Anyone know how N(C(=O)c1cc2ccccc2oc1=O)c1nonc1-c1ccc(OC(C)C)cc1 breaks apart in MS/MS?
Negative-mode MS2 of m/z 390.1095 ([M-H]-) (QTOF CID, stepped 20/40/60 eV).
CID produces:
- abundant: 117.0347; 229.0257; 390.1089
- less abundant: 129.0350; 145.0300; 145.0409; 157.0292; 185.0360; 213.0307
- low abundance: 156.0332; 199.0278; 322.1212
Ion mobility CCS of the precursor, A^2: 199.6
